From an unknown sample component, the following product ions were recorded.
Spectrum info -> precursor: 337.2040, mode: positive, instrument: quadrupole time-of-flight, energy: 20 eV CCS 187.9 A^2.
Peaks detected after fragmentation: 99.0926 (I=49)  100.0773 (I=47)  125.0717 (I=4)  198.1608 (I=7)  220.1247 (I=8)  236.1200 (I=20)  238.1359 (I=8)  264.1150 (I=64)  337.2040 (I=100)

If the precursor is [M+H]+, then M = 337.2040 - 1.0073 = 336.1967 Da.
formula_candidates=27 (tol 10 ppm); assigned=C17H25FN4O2; error=+1.7 ppm; rdbe=7
Proposed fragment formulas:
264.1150 C13H15FN3O2+, loss of C4H11N
238.1359 C12H17FN3O+, loss of C5H9NO
236.1200 C12H15FN3O+, loss of C5H11NO
220.1247 C12H15FN3+, loss of C5H11NO2
198.1608 C10H20N3O+, loss of C7H6FNO
100.0773 C5H10NO+, loss of C12H16FN3O
99.0926 C5H11N2+, loss of C12H15FN2O2
Annotation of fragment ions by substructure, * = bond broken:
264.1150 *C(=O)N1CCN(CC(=O)Nc2ccc(F)cc2)CC1
238.1359 *N1CCN(CC(=O)Nc2ccc(F)cc2)CC1
236.1200 *N1CCN(CC(=O)Nc2ccc(F)cc2)CC1
198.1608 *CN1CCN(C(=O)N(C)C(C)C)CC1
The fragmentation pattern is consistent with CC(C)N(C)C(=O)N1CCN(CC(=O)Nc2ccc(F)cc2)CC1, formula C17H25FN4O2.
